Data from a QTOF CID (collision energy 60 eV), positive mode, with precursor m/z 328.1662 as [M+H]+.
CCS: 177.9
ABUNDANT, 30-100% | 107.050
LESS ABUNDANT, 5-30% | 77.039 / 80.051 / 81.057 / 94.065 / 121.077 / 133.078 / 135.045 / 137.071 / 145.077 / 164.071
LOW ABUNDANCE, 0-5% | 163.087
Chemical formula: C18H21N3O3
Which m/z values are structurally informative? 77.039 = phenyl
Proposed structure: Cc1ncc(C(=O)N(C)Cc2ccc(C(=O)O)cc2)c(C(C)C)n1
